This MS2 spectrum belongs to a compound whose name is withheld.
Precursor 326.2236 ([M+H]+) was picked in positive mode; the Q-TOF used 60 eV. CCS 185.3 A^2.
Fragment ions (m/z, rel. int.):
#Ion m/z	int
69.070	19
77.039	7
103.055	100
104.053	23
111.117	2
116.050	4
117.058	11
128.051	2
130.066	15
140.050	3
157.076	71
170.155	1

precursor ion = C20H28N3O+
formula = C20H27N3O
rdbe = 9
groups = amide, benzene ring, imidazole
smiles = CN(Cc1nc(-c2ccccc2)c[nH]1)C(=O)C(C)(C)C1CCCC1
name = 2-cyclopentyl-N,2-dimethyl-N-[(4-phenyl-1H-imidazol-2-yl)methyl]propanamide
